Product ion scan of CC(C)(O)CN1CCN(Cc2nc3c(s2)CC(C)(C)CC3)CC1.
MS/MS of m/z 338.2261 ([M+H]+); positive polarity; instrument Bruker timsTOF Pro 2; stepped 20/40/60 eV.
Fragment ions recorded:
**large (> 30 %)** 180.085 [C10H14NS+] 338.227 [C18H32N3OS+]
**medium (5–30 %)** 97.077 [C5H9N2+] 98.086 [C5H10N2+] 165.062 [C9H11NS+] 171.150 [C9H19N2O+]
**small (≤ 5 %)** 137.030 [C7H7NS+] 152.053 [C8H10NS+] 320.217 [C18H30N3S+]
CCS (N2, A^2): 190.3
